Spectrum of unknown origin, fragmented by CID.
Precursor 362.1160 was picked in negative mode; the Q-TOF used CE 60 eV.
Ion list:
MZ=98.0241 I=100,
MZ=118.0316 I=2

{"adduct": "[M-H]-", "formula": "C20H17N3O4", "smiles": "O=C(CCN1C(=O)CCC1=O)Nc1ccc(-c2nc3ccccc3o2)cc1"}
